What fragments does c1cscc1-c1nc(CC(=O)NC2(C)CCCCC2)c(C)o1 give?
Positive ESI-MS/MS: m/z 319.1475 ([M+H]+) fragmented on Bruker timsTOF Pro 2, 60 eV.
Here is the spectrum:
110.006 , 100; 110.993 , 28; 178.033 , 45; 206.028 , 4
